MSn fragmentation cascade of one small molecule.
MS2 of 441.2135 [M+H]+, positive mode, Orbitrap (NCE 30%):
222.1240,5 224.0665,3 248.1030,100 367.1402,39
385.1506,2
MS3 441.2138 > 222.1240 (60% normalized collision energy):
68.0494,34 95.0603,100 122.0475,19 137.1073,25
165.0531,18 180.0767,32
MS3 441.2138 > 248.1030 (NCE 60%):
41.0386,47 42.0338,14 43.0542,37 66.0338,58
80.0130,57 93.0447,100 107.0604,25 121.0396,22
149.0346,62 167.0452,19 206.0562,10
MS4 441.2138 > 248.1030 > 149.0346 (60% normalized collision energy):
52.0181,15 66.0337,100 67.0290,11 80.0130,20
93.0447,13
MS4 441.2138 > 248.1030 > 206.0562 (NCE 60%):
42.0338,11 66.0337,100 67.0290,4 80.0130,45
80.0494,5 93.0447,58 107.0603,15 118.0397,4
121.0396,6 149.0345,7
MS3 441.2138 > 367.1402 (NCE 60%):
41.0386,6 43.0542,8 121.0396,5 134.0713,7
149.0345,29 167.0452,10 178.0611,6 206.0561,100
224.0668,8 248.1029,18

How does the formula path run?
C23H29N4O5+ -(C12H13NO3)-> C11H16N3O2+
C23H29N4O5+ -(C11H15NO2)-> C12H14N3O3+ -(C3H6)-> C9H8N3O3+
C23H29N4O5+ -(C4H10O)-> C19H19N4O4+
Composition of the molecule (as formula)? C23H28N4O5. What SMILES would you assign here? CCCCOC(=O)c1ccc(NC(=O)c2cc3c(=O)n(C)c(=O)n(C)c3n2CCC)cc1. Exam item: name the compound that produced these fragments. butyl 4-(1,3-dimethyl-2,4-dioxo-7-propyl-2,3,4,7-tetrahydro-1H-pyrrolo(2,3-d)pyrimidine-6-carboxamido)benzoate.
